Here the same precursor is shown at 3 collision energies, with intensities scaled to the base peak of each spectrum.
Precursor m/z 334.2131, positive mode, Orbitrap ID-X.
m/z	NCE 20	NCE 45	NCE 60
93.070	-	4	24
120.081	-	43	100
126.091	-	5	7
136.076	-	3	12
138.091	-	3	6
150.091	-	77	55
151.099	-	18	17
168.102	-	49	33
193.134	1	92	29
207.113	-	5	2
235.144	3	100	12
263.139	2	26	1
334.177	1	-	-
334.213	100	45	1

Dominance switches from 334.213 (C18H28N3O3+) to 120.081 (C8H10N+) across the collision energy range.
ADDUCT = [M+H]+
FRAGMENTS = 263.139 C14H19N2O3+, 235.144 C13H19N2O2+, 193.134 C11H17N2O+, 168.102 C9H14NO2+, 151.099 C9H13NO+, 150.091 C9H12NO+, 136.076 C8H10NO+, 120.081 C8H10N+
FORMULA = C18H27N3O3
SMILES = COc1c(C)cnc(CN2CCOC(C(=O)N3CCCC3)C2)c1C
